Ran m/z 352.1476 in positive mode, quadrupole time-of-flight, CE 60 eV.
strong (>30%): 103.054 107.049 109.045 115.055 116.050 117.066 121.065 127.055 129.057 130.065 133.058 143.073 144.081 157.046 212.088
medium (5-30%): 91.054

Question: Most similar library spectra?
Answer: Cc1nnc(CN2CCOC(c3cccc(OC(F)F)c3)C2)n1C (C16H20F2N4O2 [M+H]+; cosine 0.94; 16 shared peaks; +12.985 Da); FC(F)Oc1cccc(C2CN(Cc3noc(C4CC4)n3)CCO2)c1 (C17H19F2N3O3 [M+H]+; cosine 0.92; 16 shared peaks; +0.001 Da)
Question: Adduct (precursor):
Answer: [M+H]+
Question: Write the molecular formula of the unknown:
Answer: C17H19F2N3O3
Question: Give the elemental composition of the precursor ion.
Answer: C17H20F2N3O3+
Question: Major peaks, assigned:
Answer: 157.046 C8H7F2O+; 143.073 C10H9N+; 129.057 C9H7N+; 127.055 C10H7+; 121.065 C8H9O+; 115.055 C9H7+; 109.045 C7H6F+; 103.054 C8H7+
Question: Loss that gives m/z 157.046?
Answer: C9H13N3O2
Question: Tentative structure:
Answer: C1C(c2cccc(OC(F)F)c2)OCCN1Cc1nc(C2CC2)no1
